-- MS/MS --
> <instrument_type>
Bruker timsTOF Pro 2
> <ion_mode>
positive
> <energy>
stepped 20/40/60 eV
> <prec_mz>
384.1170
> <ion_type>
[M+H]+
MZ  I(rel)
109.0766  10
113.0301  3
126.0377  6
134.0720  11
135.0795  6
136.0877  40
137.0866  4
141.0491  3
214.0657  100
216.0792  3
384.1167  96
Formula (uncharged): C15H21N5O3S2. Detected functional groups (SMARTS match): amide; sulfonamide; pyrazole; thiazole. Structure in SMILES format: Cc1ncc(CCNC(=O)C2c3cnn(C)c3CCN2S(C)(=O)=O)s1.
